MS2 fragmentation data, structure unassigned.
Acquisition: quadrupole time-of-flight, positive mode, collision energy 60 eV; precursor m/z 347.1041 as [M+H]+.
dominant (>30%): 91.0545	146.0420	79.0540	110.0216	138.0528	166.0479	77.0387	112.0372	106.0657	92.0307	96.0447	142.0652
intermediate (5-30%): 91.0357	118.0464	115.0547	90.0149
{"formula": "C15H17F3N2O2S", "smiles": "CSCc1cccc(NC(=O)C2CC(=O)N(CC(F)(F)F)C2)c1"}
